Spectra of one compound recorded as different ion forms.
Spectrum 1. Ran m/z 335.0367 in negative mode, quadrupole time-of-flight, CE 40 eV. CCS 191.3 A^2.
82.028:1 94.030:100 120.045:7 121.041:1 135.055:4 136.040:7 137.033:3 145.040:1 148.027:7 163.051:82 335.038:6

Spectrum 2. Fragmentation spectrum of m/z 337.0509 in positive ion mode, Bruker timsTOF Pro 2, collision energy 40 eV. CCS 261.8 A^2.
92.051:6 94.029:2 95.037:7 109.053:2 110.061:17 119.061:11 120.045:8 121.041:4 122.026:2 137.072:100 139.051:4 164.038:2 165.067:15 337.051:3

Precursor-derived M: 336.0440 from 335.0367 as [M-H]-, 336.0436 from 337.0509 as [M+H]+.
{"formula": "C16H14Cl2N2O2", "fragments": "from the [M+H]+ precursor, 165.067 C8H9N2O2+, 139.051 C6H7N2O2+, 137.072 C7H9N2O+", "smiles": "O=C(NC1CC(c2ccc(Cl)c(Cl)c2)C1)c1cc[nH]c(=O)c1"}
